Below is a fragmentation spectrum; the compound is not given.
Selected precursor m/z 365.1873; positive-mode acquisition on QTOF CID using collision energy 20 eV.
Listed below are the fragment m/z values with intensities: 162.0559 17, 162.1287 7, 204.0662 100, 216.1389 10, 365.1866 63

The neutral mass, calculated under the [M+H]+ assumption, is 365.1873 - 1.0073 = 364.1800 Da.
There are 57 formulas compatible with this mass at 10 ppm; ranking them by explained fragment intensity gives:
C19H25FN2O4 +0.5 ppm, 100%
C15H24N8OS +1.8 ppm, 100%
C22H24N2O3 +3.7 ppm, 100%
C19H28N2O3S -5.6 ppm, 100%
C17H25ClN6O +6.0 ppm, 100%
Tie-break: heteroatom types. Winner C22H24N2O3 (+3.7 ppm, RDBE 12); runner-up C19H25FN2O4 needs more element kinds.
Candidate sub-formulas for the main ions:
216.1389 C14H18NO+, loss of C8H7NO2
204.0662 C11H10NO3+, loss of C11H15N
162.1287 C11H16N+, loss of C11H9NO3
162.0559 C9H8NO2+, loss of C13H17NO
Fragments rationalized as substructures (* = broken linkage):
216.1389 *CCC(=O)N1CCCC1Cc1ccccc1
204.0662 *C(=O)CCN1C(=O)COc2ccccc21
162.1287 *N1CCCC1Cc1ccccc1
162.0559 *CN1C(=O)COc2ccccc21
This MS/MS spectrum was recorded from N1(CCC(=O)N2CCCC2Cc2ccccc2)C(=O)COc2ccccc21, which has the formula C22H24N2O3.
